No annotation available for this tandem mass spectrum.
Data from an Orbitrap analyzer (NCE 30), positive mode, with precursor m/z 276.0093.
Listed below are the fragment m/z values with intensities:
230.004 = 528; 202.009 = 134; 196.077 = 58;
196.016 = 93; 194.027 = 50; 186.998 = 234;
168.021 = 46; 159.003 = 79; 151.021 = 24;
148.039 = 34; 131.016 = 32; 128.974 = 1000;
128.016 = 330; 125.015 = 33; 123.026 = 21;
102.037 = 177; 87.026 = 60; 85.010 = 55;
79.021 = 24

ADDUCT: [M+H]+
FORMULA: C10H10ClNO4S
SMILES: O=C(NC1(C(=O)O)CCSC1)c1ccc(Cl)o1
